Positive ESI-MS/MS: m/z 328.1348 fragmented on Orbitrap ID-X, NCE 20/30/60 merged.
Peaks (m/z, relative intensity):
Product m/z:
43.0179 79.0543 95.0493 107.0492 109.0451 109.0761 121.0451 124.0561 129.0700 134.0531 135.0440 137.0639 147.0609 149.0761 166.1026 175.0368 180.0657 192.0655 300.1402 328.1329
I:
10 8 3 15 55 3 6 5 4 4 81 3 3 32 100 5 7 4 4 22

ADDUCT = [M+H]+
NEUTRAL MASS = 327.1271
PRECURSOR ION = C19H19FNO3+
FRAGMENTS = 166.1026 C10H13FN+; 135.0440 C8H7O2+; 109.0451 C7H6F+
DIAGNOSTIC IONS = 109.0451 = fluorobenzyl
FORMULA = C19H18FNO3
RDBE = 11
GROUPS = amide; benzene ring; aryl fluoride
SMILES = N(CC1(c2ccc(F)cc2)CC1)C(=O)C1COc2ccccc2O1
